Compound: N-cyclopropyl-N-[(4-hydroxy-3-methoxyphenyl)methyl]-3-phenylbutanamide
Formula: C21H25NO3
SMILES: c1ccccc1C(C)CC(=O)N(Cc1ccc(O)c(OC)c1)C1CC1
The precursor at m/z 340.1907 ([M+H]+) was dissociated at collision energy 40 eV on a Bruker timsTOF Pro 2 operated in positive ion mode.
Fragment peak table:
"ProductMz","Relative intensity (%)","assignment"
"94.0419","4","C6H6O+"
"105.0704","13","C8H9+"
"122.0366","10","C7H6O2+"
"137.0603","100","C8H9O2+"
